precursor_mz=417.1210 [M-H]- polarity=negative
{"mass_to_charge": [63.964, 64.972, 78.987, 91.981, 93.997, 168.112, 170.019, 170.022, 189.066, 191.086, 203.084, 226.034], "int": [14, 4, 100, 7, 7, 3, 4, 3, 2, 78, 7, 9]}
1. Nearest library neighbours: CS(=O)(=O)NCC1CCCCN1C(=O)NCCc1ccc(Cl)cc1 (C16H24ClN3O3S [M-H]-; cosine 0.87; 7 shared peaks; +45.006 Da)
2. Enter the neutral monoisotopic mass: 418.1286
3. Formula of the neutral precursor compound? C17H21F3N4O3S
4. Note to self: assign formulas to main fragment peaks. 191.086 C7H15N2O2S-, 168.112 C8H14N3O-, 93.997 CH4NO2S-, 91.981 CH2NO2S-, 78.987 CH3O2S-, 64.972 HO2S-, 63.964 O2S-
5. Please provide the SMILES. CS(=O)(=O)NCC1CCCCN1Cc1nc(-c2cccc(C(F)(F)F)c2)no1
6. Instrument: Bruker timsTOF Pro 2
7. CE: 40 eV
8. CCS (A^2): 198.8
